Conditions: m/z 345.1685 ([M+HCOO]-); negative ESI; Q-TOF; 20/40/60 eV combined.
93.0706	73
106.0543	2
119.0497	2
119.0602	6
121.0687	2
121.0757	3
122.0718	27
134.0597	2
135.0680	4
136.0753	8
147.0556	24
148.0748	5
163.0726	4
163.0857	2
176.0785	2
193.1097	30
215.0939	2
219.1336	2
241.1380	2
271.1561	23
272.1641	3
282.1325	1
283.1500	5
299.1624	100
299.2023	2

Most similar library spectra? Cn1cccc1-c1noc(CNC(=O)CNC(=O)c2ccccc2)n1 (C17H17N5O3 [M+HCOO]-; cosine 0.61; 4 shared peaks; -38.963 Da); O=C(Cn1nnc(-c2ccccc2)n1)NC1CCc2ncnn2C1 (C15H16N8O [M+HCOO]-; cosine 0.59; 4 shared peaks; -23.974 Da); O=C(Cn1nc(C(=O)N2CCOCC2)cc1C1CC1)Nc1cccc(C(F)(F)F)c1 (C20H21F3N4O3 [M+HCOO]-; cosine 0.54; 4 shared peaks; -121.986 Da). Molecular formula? C15H20N6O. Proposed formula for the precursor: C16H21N6O3-. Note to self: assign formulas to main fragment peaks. 299.1624 C15H19N6O-; 193.1097 C9H13N4O-; 93.0706 C7H9-. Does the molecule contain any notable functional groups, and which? amide, alkyne. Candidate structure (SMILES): C#CCCC1(CCC(=O)NCc2nnc3n2CCCC3)N=N1.
